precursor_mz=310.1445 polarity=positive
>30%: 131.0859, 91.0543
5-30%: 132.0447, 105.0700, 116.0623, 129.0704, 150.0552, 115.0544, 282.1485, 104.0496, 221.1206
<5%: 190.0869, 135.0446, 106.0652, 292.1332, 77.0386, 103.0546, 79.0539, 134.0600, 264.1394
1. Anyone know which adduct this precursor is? [M+H]+
2. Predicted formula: C19H19NO3
3. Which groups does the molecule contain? carboxylic acid, amide, benzene ring
4. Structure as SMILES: Cc1cccc(C2(C(=O)Nc3ccc(C)c(C(=O)O)c3)CC2)c1
5. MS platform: Bruker timsTOF Pro 2
6. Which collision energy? 40 eV
7. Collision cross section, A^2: 180.4
